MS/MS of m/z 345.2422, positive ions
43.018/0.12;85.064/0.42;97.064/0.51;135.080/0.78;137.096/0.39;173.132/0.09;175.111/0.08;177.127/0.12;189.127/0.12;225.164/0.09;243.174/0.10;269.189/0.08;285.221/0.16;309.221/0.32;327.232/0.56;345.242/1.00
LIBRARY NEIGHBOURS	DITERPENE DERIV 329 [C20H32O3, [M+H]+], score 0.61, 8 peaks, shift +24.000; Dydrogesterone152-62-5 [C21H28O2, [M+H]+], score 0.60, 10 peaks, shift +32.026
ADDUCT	[M+H]+
FORMULA	C22H32O3
PRECURSOR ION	C22H33O3+
INSTRUMENT	Orbitrap ID-X
COLLISION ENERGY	NCE 20
